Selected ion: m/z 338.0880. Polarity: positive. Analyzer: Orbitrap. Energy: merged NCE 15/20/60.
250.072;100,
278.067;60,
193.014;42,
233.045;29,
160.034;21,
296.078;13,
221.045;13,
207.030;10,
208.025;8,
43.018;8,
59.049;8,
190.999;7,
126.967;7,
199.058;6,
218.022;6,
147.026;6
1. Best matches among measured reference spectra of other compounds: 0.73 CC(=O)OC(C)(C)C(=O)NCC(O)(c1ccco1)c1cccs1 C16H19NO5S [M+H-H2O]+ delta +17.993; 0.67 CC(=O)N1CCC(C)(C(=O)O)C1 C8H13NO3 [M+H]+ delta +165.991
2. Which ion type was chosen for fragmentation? [M+H]+
3. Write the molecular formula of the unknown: C16H19NO3S2
4. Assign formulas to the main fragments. 296.078 C14H18NO2S2+; 278.067 C14H16NOS2+; 250.072 C13H16NS2+; 208.025 C10H10NS2+; 193.014 C10H9S2+; 190.999 C10H7S2+; 59.049 C3H7O+; 43.018 C2H3O+
5. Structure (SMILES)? CC(=O)OC(C)(C)C(=O)NCCc1ccc(-c2cccs2)s1
6. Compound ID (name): 1-[(2-{[2,2'-bithiophene]-5-yl}ethyl)carbamoyl]-1-methylethyl acetate
